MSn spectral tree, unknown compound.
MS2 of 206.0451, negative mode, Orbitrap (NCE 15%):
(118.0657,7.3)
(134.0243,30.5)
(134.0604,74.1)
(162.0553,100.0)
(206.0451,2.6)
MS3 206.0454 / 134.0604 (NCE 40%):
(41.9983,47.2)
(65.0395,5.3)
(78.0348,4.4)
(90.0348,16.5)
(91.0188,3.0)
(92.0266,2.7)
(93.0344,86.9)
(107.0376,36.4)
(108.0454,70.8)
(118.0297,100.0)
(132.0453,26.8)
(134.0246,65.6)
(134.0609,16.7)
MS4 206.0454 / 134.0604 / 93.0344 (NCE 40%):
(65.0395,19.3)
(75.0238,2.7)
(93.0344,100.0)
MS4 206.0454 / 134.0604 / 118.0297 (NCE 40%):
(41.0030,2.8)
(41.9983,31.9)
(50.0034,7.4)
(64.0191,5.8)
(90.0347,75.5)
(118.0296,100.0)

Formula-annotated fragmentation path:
C10H8NO4-, minus C2O3 gives C8H8NO-, minus C2H3N gives C6H5O-
C10H8NO4-, minus C2O3 gives C8H8NO-, minus CH4 gives C7H4NO-
Identify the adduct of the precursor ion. [M-H]-. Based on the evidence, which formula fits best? C10H9NO4. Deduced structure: CC(C(=O)O)n1c(=O)oc2ccccc21.
